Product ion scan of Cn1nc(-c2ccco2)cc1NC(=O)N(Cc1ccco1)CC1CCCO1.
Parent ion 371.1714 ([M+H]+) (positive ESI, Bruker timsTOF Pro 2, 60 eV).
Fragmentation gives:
81.0342 503 C5H5O+
92.0502 326 C6H6N+
93.0454 66 C5H5N2+
105.0455 120 C6H5N2+
119.0609 670 C7H7N2+
121.0405 368 C6H5N2O+
135.0561 333 C7H7N2O+
136.0516 68
146.0359 96 C7H4N3O+
160.0515 89 C8H6N3O+
162.0671 999 C8H8N3O+
190.0621 479 C9H8N3O2+
